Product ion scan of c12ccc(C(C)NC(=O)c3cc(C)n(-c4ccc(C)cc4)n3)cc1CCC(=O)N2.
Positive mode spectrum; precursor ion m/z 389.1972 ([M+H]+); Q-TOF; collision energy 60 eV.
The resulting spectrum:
{"ms2": {"103.0536": [149, "C8H7+"],"104.0563": 129,"117.0575": [107, "C8H7N+"],"130.0677": 79,"144.0818": [124, "C10H10N+"],"146.0962": [122, "C10H12N+"],"155.0588": [212, "C10H7N2+"],"156.0696": [136, "C10H8N2+"],"174.0933": [250, "C11H12NO+"],"174.0995": 85,"199.0869": [999, "C12H11N2O+"],"217.0966": [267, "C12H13N2O2+"]}}
CCS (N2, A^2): 294.5
